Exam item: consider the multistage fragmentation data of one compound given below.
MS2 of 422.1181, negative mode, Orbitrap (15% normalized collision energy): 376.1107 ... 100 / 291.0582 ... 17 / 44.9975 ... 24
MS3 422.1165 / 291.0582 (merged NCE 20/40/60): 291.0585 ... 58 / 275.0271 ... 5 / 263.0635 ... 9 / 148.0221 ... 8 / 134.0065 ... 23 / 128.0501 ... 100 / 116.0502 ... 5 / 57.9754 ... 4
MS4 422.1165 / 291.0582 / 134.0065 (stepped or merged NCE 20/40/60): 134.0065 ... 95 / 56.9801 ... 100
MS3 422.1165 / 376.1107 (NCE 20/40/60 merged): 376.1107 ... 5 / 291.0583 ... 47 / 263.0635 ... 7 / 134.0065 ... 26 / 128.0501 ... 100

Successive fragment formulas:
C22H20N3O4S-, minus C5H9NO3 gives C17H11N2OS-, minus C10H7NO gives C7H4NS-
C22H20N3O4S-, minus CH2O2 gives C21H18N3O2S-
1. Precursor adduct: [M+HCOO]-
2. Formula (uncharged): C21H19N3O2S
3. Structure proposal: c1c(C(=O)c2cc3cccnc3s2)c2ccccc2n1CC(=O)NC(C)C
